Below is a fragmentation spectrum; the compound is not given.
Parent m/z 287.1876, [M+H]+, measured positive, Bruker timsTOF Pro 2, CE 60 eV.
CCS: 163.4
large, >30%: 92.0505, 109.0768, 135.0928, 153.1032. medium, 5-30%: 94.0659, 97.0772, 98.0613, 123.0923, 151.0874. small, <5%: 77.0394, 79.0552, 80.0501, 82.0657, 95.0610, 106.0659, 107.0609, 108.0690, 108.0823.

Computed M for [M+H]+: 287.1876 - 1.0073 = 286.1803
Q: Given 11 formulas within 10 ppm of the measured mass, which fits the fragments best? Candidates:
C13H23FN4O2 -0.6 ppm, 100%
C14H27N2O2P -2.4 ppm, 100%
C16H22N4O +3.4 ppm, 99%
C13H26N4OS -8.4 ppm, 99%
C9H19FN10 +8.8 ppm, 80%
Equal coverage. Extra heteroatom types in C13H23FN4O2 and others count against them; C16H22N4O stands (+3.4 ppm, RDBE 8).
Product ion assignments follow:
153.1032 C8H13N2O+, loss of C8H10N2
151.0874 C8H11N2O+, loss of C8H12N2
135.0928 C8H11N2+, loss of C8H12N2O
123.0923 C7H11N2+, loss of C9H12N2O
109.0768 C6H9N2+, loss of C10H14N2O
98.0613 C5H8NO+, loss of C11H15N3
97.0772 C5H9N2+, loss of C11H14N2O
94.0659 C6H8N+, loss of C10H15N3O
92.0505 C6H6N+, loss of C10H17N3O
Assign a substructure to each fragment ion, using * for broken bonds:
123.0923 *C(*)Cn1nc(C)cc1C
109.0768 *Cn1nc(C)cc1C
97.0772 *n1nc(C)cc1C
94.0659 *Cc1cccnc1
These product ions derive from Cc1cc(C)n(CC2CN(Cc3cccnc3)CCO2)n1, molecular formula C16H22N4O.
Without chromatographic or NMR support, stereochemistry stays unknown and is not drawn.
